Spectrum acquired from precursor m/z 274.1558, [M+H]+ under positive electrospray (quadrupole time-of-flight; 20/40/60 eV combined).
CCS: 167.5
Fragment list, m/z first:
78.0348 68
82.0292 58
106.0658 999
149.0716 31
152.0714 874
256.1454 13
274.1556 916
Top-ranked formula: C15H19N3O2. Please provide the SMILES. c1ccnc(CCNC(=O)c2c(C)noc2C(C)C)c1. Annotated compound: 3-methyl-5-(propan-2-yl)-N-[2-(pyridin-2-yl)ethyl]-1,2-oxazole-4-carboxamide.
